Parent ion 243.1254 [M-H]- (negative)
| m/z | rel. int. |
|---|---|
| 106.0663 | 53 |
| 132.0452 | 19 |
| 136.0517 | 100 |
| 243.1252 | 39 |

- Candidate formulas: C13H16N4O (+1.1 ppm), C8H16F4N4 (+6.4 ppm), C7H18F2N4O3 (-8.3 ppm); 9 CHNOPSFCl formulas within 10 ppm
- Formula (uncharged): C13H16N4O
- Fragmentation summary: 136.0517 C6H6N3O-; 132.0452 C8H6NO-; 106.0663 C7H8N-
- Inferred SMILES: Cc1cncc(CC(=O)Nc2[nH]nc(C)c2C)c1
- So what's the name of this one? N-(3,4-dimethyl-1H-pyrazol-5-yl)-2-(5-methylpyridin-3-yl)acetamide
- Instrument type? Bruker timsTOF Pro 2
- Collision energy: 20/40/60 eV combined
- CCS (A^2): 171.6
